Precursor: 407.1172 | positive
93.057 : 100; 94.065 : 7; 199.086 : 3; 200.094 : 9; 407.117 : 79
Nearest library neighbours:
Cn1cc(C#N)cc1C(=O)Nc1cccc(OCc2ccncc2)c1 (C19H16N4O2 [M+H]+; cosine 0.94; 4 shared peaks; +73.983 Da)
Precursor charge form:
[M+H]+
Which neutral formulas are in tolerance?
C21H18N4O3S (-0.1 ppm), C19H20F2N4S2 (+0.4 ppm), C20H20ClFN2O4 (+0.9 ppm), C12H27ClN4O5S2 (-3.0 ppm), C18H25ClFO5P (-3.2 ppm); 96 CHNOPSFCl formulas within 5 ppm
Formula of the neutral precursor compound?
C21H18N4O3S
Which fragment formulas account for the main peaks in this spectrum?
94.065 C6H8N+; 93.057 C6H7N+
Which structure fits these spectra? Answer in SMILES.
O=S(=O)(Nc1ccc(OCc2ccncc2)cc1)c1cnn(-c2ccccc2)c1
Which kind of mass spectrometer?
Orbitrap ID-X
Which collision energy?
NCE 15%
